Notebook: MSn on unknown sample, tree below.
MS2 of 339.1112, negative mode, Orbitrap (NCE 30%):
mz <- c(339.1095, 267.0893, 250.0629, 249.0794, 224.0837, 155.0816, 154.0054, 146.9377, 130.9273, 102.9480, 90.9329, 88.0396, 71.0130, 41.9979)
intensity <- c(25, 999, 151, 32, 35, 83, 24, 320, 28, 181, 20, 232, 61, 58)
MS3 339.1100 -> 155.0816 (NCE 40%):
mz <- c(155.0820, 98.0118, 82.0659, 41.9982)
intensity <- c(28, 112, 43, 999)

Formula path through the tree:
C16H20ClN2O4- -(C9H9ClO2)-> C7H11N2O2-
Determine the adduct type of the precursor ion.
[M-H]-
What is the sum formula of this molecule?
C16H21ClN2O4
Inferred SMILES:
CC(C)CC(NC(=O)c1ccc(Cl)cc1)C(=O)NCCC(=O)O
